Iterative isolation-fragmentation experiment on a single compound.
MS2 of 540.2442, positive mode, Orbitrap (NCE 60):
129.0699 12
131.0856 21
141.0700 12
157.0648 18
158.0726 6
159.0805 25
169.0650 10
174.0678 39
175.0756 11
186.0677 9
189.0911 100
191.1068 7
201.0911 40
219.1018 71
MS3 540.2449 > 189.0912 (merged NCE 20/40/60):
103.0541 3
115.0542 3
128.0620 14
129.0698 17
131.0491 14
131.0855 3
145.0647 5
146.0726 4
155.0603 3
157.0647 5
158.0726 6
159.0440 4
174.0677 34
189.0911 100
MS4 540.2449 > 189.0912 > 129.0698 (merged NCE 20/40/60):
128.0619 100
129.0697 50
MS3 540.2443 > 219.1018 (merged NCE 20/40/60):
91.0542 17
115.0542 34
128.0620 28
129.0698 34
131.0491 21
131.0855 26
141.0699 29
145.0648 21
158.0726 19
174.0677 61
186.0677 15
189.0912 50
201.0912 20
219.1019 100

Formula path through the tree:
C26H38NO11+ -(C14H25NO9)-> C12H13O2+ -(C2H4O2)-> C10H9+
C26H38NO11+ -(C13H23NO8)-> C13H15O3+
- Adduct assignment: [M+NH4]+
- Which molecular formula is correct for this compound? C26H34O11
- NP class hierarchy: Shikimates and Phenylpropanoids > Lignans
- Name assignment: Isolariciresinol 9'-O-glucoside
- What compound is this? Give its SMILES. COc1cc(C2c3cc(O)c(OC)cc3CC(CO)C2COC2OC(CO)C(O)C(O)C2O)ccc1O
